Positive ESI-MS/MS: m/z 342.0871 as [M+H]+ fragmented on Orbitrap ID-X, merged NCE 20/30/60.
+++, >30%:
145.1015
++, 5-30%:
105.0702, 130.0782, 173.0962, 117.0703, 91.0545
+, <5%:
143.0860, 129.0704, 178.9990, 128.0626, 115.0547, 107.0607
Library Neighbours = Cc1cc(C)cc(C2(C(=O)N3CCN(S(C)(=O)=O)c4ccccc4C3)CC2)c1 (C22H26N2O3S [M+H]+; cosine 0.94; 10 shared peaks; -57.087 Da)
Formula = C15H14F3N3OS
Precursor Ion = C15H15F3N3OS+
Groups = amide, benzene ring, trifluoromethyl
Smiles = Cc1cc(C)cc(C2(C(=O)Nc3nnc(C(F)(F)F)s3)CC2)c1
